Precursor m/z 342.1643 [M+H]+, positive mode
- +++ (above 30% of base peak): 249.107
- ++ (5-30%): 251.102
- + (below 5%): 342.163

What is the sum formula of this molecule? C19H23N3OS
MS2 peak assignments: 249.107 C13H17N2OS+
What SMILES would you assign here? O=C(C1CC1c1ccsc1)N1CCN(CCc2ccncc2)CC1
Which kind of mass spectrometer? Bruker timsTOF Pro 2
Collision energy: 20 eV
Collision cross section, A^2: 172.2
